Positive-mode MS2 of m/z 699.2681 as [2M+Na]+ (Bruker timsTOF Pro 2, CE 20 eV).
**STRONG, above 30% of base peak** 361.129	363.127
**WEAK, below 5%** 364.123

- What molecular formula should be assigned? C17H23ClN2O3
